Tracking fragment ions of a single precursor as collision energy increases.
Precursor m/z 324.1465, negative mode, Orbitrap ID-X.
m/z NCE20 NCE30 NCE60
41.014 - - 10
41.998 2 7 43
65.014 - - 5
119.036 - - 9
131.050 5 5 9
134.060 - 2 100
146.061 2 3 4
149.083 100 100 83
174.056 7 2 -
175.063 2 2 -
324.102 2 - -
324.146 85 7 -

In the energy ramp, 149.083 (C7H9N4-) starts as the base peak and 134.060 (C6H6N4-) ends as it.
Q: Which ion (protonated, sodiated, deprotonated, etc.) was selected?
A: [M-H]-
Q: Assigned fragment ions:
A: 149.083 C7H9N4-; 134.060 C6H6N4-; 41.998 CNO-
Q: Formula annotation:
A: C17H19N5O2
Q: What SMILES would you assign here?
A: [nH]1nc2c(c(CC)nn2C)c1NC(=O)C1CCc2cccc(O)c21
